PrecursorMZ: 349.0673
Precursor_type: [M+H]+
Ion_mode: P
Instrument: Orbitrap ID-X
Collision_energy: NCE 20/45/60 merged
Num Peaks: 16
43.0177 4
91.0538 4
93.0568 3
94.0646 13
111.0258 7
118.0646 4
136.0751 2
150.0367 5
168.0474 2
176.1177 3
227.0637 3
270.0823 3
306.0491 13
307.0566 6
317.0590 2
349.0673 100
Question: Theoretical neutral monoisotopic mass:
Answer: 348.0602
Question: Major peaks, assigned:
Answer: 307.0566 C14H15N2O2S2+; 306.0491 C14H14N2O2S2+; 270.0823 C15H14N2OS+; 227.0637 C13H11N2S+; 150.0367 C8H8NS+; 111.0258 C6H7S+; 94.0646 C6H8N+
Question: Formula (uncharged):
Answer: C16H16N2O3S2
Question: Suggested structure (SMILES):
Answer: Cc1cc(-c2csc(Nc3ccc(S(C)(=O)=O)cc3)n2)c(C)o1
